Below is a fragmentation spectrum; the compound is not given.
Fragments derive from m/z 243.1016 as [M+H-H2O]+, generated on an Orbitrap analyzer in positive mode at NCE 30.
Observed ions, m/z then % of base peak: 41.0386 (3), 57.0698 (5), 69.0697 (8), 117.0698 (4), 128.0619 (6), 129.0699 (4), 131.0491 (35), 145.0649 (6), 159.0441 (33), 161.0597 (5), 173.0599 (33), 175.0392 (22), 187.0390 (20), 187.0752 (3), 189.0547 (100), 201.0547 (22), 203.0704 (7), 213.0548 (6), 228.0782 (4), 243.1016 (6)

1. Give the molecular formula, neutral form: C15H16O4
2. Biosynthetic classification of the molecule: Shikimates and Phenylpropanoids; Coumarins
3. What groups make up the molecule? alcohol; methoxy; benzene ring
4. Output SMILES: C=C(C)C(O)Cc1c(OC)ccc2ccc(=O)oc12
5. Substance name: Auraptenol
6. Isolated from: Murraya paniculata, Cnidium monnieri, Murraya exotica
